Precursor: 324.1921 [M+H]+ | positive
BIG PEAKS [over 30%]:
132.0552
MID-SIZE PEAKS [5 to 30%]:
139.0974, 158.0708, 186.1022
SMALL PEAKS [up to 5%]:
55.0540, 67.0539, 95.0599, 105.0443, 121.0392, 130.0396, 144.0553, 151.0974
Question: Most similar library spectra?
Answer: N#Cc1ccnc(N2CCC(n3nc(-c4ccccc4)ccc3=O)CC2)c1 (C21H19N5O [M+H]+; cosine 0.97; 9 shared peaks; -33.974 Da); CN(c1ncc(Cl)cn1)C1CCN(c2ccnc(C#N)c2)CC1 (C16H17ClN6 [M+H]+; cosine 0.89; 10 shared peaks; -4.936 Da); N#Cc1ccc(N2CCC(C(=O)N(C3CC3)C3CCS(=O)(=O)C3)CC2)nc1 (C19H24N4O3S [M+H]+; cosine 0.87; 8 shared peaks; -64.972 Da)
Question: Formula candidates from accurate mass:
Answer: C17H21N7 (-3.2 ppm), C11H26ClN7O2 (+3.6 ppm), C19H24F3N (-3.9 ppm), C14H30NO5P (-4.1 ppm), C15H30ClNO4 (-4.7 ppm); 12 CHNOPSFCl formulas within 5 ppm
Question: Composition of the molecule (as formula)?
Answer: C17H21N7
Question: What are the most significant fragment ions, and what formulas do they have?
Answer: 158.0708 C9H8N3+, 139.0974 C6H11N4+, 132.0552 C7H6N3+
Question: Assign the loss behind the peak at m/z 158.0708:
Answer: C8H14N4
Question: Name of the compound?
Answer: 2-(4-{[6-(dimethylamino)pyrimidin-4-yl]amino}piperidin-1-yl)pyridine-4-carbonitrile
Question: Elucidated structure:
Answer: CN(C)c1cc(NC2CCN(c3cc(C#N)ccn3)CC2)ncn1
Question: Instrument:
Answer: Orbitrap ID-X
Question: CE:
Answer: NCE 60
